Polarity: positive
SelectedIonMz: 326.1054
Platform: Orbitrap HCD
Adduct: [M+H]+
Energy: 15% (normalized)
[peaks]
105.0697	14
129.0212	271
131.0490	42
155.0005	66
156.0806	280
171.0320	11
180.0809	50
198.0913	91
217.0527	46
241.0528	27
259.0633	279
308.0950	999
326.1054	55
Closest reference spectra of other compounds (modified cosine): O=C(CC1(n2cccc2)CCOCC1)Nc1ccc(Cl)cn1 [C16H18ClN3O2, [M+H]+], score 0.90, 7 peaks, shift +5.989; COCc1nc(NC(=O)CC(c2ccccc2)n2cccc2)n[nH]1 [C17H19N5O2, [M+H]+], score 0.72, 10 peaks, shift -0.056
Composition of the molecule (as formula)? C18H16ClN3O
Determine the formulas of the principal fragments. 308.0950 C18H15ClN3+; 259.0633 C14H12ClN2O+; 156.0806 C11H10N+
Which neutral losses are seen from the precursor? H2O (water) to 308.0950
Proposed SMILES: O=C(CC(c1ccccc1)n1cccc1)Nc1ccc(Cl)cn1
